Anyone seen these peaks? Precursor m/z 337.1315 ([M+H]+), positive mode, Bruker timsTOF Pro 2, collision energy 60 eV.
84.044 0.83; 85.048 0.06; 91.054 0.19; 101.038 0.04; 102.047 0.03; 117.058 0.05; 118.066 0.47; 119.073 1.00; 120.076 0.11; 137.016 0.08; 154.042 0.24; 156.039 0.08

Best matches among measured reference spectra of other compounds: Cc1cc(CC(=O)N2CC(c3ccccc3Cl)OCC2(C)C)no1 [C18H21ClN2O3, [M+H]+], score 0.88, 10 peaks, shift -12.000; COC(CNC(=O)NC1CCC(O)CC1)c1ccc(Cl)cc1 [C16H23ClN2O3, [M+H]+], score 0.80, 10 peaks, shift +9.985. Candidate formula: C17H21ClN2O3. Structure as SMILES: CC1(C)COC(c2cccc(Cl)c2)CN1C(=O)C1CCC(=O)N1. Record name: (5S)-5-[2-(3-chlorophenyl)-5,5-dimethylmorpholine-4-carbonyl]pyrrolidin-2-one.
